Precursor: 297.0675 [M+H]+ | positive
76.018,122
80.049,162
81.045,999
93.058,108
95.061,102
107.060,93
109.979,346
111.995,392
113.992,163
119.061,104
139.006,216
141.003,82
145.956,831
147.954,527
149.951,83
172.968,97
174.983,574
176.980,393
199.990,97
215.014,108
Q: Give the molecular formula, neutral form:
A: C13H14Cl2N4
Q: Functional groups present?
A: pyridine; piperidine; pyrazole; aryl chloride
Q: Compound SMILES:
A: Clc1cnc(N2CCCC(c3ccn[nH]3)C2)c(Cl)c1
Q: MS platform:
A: Bruker timsTOF Pro 2
Q: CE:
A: 60 eV
Q: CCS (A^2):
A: 158.9
